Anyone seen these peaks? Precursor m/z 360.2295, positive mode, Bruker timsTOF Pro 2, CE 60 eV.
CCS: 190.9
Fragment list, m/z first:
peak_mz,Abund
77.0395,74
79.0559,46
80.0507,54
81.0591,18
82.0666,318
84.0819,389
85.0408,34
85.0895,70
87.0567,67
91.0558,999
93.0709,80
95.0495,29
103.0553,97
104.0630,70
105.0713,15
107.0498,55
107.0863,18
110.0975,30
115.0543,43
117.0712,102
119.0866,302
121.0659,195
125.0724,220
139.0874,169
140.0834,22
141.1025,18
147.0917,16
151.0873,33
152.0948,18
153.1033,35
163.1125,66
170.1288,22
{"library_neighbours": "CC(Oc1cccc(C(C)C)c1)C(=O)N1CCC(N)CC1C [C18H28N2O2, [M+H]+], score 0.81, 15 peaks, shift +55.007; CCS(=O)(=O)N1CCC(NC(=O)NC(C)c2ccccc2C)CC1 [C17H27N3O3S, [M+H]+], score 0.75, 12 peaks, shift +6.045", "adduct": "[M+H]+", "formula": "C20H29N3O3", "precursor_ion": "C20H30N3O3+", "fragments": "125.0724 C6H9N2O+; 119.0866 C9H11+; 91.0558 C7H7+; 84.0819 C5H10N+; 82.0666 C5H8N+", "smiles": "CC(C)c1cccc(OC(C)C(=O)N2CCC(N3CCNC3=O)CC2)c1"}
